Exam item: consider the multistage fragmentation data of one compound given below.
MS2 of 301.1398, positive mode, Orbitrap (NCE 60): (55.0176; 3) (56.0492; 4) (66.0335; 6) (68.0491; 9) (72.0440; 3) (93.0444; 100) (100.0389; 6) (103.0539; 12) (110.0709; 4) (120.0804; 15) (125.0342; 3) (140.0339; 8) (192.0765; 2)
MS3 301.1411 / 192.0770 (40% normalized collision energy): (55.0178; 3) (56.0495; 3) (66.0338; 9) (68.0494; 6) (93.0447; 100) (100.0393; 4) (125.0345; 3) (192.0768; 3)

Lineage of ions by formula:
C14H17N6O2+, minus C5H7N3 gives C9H10N3O2+
Adduct: [M+H]+
Formula: C14H16N6O2
Smiles: O=C(CCC(=O)NN=Cc1ccc[nH]1)NN=Cc1ccc[nH]1
